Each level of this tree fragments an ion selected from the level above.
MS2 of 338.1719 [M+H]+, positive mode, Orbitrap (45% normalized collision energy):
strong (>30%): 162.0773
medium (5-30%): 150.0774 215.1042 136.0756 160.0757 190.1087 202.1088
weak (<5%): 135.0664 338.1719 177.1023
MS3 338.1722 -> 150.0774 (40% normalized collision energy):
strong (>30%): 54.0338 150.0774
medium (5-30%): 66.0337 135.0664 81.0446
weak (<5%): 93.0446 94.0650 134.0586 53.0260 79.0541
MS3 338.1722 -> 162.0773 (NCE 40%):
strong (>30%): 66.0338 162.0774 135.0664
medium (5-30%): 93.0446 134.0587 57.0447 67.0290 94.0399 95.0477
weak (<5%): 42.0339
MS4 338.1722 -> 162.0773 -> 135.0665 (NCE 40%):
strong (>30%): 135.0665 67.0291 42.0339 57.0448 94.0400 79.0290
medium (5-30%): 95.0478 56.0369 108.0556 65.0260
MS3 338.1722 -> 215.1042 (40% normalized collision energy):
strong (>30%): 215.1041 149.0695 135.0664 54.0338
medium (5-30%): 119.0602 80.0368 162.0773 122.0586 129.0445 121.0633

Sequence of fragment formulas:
C17H20N7O+ -(C11H12N2O)-> C6H8N5+
C17H20N7O+ -(C10H12N2O)-> C7H8N5+ -(CHN)-> C6H7N4+
{"formula": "C17H19N7O", "smiles": "Cc1nnc2ccc(N3CC(Cn4nc5c(cc4=O)CCC5)C3)nn12"}
